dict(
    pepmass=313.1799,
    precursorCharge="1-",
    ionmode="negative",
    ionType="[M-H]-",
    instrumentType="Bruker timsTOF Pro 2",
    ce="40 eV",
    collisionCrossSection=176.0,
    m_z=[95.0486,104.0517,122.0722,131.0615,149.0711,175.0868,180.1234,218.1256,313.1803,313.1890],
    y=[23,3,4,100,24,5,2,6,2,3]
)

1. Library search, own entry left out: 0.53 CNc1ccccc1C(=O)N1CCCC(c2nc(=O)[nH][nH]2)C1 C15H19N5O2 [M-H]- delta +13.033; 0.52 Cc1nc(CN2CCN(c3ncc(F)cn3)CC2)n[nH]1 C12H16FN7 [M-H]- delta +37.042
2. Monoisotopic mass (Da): 314.1855
3. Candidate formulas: C10H24F2N6O3 (-2.0 ppm), C11H28FN4O3P (-3.6 ppm), C18H25F3O (+4.5 ppm), C16H22N6O (+5.3 ppm), C15H26N2O5 (+9.6 ppm); 22 CHNOPSFCl formulas within 10 ppm
4. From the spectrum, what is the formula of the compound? C16H22N6O
5. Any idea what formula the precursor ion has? C16H21N6O-
6. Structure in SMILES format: CNc1ccccc1C(=O)N1CCN(Cc2n[nH]c(C)n2)CC1
7. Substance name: N-methyl-2-{4-[(5-methyl-1H-1,2,4-triazol-3-yl)methyl]piperazine-1-carbonyl}aniline
